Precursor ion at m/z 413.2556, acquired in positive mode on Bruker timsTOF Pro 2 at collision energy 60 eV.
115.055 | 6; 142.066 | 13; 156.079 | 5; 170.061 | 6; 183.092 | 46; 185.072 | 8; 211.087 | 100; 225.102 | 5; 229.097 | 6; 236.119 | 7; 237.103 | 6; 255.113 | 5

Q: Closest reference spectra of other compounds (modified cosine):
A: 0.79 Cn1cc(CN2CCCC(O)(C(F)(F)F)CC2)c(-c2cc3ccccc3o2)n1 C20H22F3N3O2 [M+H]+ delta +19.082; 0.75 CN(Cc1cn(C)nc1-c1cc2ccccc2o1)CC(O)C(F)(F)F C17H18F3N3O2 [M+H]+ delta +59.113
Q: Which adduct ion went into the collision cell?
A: [M+H]+
Q: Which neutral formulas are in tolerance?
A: C17H38Cl2N6O (-0.2 ppm), C23H32N4O3 (+2.1 ppm), C21H31F3N4O (+8.1 ppm); 62 CHNOPSFCl formulas within 10 ppm
Q: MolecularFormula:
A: C23H32N4O3
Q: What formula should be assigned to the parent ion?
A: C23H33N4O3+
Q: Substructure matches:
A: ester; amide; tertiary amine; benzene ring; pyridine; piperazine
Q: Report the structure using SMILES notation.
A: CCOC(=O)c1c(N2CCN(CC(=O)NC(C)CC)CC2)nc2ccccc2c1C
